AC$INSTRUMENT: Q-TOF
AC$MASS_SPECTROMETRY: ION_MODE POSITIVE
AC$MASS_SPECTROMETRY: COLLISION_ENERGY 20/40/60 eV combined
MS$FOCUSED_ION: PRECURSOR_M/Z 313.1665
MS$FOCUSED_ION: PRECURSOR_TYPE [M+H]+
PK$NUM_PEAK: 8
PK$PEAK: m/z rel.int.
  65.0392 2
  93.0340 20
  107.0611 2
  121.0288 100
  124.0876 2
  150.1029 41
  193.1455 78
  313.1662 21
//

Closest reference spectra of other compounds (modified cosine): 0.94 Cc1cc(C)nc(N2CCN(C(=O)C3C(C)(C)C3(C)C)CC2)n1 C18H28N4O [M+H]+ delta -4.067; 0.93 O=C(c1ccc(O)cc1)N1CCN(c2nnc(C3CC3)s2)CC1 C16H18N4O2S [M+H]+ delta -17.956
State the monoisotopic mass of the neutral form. 312.1586
Which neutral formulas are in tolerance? C14H21FN4O3 (-1.7 ppm), C17H20N4O2 (+1.9 ppm), C9H24N6O4S (+4.0 ppm), C12H20F4N4O (+6.1 ppm), C12H18F2N8 (-9.7 ppm); 32 CHNOPSFCl formulas within 10 ppm
What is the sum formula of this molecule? C17H20N4O2
Count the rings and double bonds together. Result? 10
Structure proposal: Cc1cnc(N2CCN(C(=O)c3ccc(O)cc3)CC2)nc1C
